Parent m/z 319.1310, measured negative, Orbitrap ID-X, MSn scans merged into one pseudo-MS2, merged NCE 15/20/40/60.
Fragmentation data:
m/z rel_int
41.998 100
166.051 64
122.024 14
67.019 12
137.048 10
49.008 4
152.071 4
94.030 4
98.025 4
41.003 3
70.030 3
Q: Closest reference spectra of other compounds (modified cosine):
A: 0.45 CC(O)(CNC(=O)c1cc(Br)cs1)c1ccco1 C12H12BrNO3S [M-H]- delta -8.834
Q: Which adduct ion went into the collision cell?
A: [M-H]-
Q: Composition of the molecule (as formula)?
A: C16H20N2O5
Q: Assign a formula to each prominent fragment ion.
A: 166.051 C8H8NO3-, 152.071 C8H10NO2-, 137.048 C7H7NO2-, 122.024 C6H4NO2-, 94.030 C5H4NO-, 67.019 C4H3O-, 49.008 C4H-, 41.998 CNO-
Q: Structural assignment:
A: COc1cccc(NC(=O)NCC(C)(O)c2ccco2)c1OC
